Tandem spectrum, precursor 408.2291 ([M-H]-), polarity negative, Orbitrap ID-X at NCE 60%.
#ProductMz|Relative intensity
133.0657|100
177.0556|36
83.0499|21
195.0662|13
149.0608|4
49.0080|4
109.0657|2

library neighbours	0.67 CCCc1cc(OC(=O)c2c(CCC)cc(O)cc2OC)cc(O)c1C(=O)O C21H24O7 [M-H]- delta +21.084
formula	C24H31N3O3
smiles	CC(C)c1cc(C(=O)N2Cc3ccc(CN4CCN(C)CC4)cc3C2)c(O)cc1O
name	Onalespib
